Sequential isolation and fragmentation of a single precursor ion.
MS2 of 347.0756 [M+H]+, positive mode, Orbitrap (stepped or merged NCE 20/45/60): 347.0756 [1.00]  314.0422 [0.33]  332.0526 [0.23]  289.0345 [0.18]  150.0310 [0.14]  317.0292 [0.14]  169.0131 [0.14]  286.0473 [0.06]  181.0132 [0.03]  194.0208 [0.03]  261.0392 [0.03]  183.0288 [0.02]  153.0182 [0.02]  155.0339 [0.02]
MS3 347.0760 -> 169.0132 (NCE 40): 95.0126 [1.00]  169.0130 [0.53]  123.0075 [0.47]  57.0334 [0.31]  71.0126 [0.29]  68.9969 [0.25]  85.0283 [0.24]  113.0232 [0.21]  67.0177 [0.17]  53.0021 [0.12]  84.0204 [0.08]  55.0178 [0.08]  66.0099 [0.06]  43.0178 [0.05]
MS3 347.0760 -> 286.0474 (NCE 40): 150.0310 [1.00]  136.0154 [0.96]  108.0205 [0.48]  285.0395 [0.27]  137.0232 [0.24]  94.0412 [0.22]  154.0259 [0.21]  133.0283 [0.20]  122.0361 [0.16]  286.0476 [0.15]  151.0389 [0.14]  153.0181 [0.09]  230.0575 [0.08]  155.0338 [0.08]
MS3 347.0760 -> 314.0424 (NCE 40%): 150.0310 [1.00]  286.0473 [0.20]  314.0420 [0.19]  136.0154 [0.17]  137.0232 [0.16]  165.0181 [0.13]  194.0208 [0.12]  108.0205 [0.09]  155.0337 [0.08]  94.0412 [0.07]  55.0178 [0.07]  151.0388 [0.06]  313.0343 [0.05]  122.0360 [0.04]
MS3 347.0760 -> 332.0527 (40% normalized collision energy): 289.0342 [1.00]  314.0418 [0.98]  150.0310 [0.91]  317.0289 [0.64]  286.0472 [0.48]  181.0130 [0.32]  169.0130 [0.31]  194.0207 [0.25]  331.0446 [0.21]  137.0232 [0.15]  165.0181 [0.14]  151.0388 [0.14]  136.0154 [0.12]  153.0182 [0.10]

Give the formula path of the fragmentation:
C17H15O8+ -(C2H5O2)-> C15H10O6+
C17H15O8+ -(CH5O)-> C16H10O7+
C17H15O8+ -(CH3)-> C16H12O8+
1. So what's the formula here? C17H14O8
2. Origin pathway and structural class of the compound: Shikimates and Phenylpropanoids / Flavonoids
3. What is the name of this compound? Ganhuangenin
4. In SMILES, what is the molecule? COc1c(O)ccc(O)c1-c1cc(=O)c2c(O)cc(O)c(OC)c2o1
